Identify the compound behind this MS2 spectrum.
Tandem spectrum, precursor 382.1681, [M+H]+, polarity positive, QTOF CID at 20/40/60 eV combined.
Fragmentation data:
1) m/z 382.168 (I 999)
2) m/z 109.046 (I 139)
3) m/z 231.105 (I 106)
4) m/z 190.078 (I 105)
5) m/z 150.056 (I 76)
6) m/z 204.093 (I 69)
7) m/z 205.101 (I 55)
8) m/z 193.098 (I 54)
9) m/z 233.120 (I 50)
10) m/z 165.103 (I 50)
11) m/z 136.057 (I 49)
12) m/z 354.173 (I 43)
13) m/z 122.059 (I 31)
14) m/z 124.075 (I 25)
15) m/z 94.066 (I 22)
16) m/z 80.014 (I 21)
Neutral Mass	381.1601
Precursor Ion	C20H21FN5O2+
Neutral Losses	CO (carbon monoxide) to 354.173
Diagnostic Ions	109.046 = fluorobenzyl
Formula	C20H20FN5O2
Rdbe	13
Smiles	O=C(c1onc2c1CCCC2)N1CCn2c(Cc3cccc(F)c3)nnc2C1
